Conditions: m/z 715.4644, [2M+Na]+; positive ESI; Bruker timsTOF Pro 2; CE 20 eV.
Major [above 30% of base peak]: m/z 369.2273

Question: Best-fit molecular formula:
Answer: C19H30N4O2
